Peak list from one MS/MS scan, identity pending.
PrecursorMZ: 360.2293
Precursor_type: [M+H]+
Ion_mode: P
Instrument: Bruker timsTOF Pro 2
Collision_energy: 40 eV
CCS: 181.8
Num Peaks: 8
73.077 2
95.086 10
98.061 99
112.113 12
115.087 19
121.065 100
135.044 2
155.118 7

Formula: C20H29N3O3
Smiles: C1(CNC(=O)NC2CC(=O)N(C)C2)(c2ccc(OC)cc2)CCCCC1
